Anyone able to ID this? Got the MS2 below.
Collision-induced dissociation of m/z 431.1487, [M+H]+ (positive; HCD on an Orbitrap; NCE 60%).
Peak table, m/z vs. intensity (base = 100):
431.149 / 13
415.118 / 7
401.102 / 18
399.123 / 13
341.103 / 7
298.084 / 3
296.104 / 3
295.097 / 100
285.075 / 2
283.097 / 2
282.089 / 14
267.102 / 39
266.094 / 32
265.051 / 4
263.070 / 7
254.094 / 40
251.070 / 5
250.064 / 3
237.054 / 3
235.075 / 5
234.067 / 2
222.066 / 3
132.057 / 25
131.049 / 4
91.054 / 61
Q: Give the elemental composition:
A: C26H22O6
Q: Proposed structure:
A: COc1ccccc1-c1c(C)oc2cc(OCC(=O)OCc3ccccc3)ccc2c1=O
